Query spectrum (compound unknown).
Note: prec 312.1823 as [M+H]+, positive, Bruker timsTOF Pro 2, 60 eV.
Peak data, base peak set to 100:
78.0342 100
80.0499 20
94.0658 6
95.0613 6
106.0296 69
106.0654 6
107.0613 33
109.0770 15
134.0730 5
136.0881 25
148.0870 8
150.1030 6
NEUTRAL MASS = 311.1746
PRECURSOR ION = C17H22N5O+
FRAGMENTS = 107.0613 C6H7N2+; 106.0296 C6H4NO+; 78.0342 C5H4N+
FORMULA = C17H21N5O
RDBE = 10
GROUPS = amide; aniline nitrogen; pyridine
SMILES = Cc1cnc(C)c(N2CCCN(C(=O)c3ccncc3)CC2)n1
